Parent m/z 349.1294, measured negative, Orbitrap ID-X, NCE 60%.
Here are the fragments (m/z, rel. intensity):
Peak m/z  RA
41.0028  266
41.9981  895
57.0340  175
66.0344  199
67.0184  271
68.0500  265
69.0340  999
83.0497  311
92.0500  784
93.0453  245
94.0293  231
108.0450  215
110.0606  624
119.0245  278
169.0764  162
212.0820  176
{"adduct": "[M-H]-", "neutral_mass": "350.1379", "precursor_ion": "C19H17N4O3-", "fragments": "110.0606 C6H8NO-; 92.0500 C6H6N-; 41.9981 CNO-", "diagnostic_ions": "41.9981 = cyanate", "formula": "C19H18N4O3", "rdbe": "13", "groups": "amide; benzene ring; pyridine", "smiles": "Cc1noc(C)c1CC(=O)Nc1cccc(C(=O)Nc2ccccn2)c1"}
